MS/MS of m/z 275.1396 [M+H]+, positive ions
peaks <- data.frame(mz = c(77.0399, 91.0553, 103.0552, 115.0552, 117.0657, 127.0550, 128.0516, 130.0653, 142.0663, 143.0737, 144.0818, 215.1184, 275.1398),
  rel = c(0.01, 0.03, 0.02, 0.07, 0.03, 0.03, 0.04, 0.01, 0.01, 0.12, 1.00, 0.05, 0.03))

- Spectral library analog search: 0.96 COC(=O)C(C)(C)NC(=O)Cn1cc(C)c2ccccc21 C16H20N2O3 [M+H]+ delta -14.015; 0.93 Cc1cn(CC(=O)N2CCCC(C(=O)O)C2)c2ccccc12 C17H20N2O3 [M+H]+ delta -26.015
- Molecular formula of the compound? C15H18N2O3
- Structure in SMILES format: COC(=O)C(C)NC(=O)Cn1cc(C)c2ccccc21
- Which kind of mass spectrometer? Bruker timsTOF Pro 2
- Energy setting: stepped 20/40/60 eV
- CCS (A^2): 165.2
